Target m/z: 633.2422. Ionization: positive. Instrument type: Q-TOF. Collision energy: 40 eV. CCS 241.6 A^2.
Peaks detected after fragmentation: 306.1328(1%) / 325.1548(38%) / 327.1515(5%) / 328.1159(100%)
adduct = [2M+Na]+
formula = C16H19NO5
rdbe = 8
